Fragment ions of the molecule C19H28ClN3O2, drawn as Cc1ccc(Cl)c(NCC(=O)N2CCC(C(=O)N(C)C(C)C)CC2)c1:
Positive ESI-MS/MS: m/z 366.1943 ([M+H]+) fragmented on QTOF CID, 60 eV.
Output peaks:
[65.0391: 2% (C5H5+), 74.0966: 5% (C4H12N+), 84.0810: 21% (C5H10N+), 91.0545: 43% (C7H7+), 94.0652: 6% (C6H8N+), 112.0759: 25% (C6H10NO+), 116.0500: 5% (C8H6N+), 117.0564: 3% (C8H7N+), 118.0656: 10% (C8H8N+), 119.0730: 9% (C8H9N+), 125.0157: 3% (C7H6Cl+), 126.0234: 4% (C7H7Cl+), 154.0424: 100% (C8H9ClN+)]
Ion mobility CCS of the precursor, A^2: 186.6
